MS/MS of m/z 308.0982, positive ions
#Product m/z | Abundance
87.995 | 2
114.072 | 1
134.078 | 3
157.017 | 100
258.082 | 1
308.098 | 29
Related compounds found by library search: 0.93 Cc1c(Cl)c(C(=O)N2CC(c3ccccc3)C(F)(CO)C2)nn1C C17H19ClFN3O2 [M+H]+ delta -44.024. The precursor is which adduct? [M+H]+. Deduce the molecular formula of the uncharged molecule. C12H16ClF2N3O2. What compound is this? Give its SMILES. C(=O)(c1nn(C)c(C)c1Cl)N1CCC(F)(F)C(CO)C1. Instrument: Bruker timsTOF Pro 2. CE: 20/40/60 eV combined. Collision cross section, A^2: 160.8.
